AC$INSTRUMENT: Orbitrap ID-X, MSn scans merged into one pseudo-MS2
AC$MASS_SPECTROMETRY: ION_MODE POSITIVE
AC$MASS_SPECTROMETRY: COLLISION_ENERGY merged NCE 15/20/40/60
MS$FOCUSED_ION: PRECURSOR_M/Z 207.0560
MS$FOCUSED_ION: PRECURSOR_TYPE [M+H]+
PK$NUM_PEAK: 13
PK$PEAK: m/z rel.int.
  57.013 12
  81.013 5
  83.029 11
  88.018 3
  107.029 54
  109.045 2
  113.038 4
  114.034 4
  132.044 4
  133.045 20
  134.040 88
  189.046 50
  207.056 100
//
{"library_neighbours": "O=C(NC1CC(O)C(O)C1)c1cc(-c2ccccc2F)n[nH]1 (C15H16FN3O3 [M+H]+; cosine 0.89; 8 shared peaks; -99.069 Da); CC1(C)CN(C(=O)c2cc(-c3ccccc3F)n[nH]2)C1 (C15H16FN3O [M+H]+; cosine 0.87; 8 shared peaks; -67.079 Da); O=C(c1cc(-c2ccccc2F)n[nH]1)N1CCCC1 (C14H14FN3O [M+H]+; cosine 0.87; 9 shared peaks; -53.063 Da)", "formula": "C10H7FN2O2", "fragments": "189.046 C10H6FN2O+", "neutral_losses": "H2O (water) to 189.046", "smiles": "O=C(O)c1cc(-c2ccccc2F)n[nH]1"}
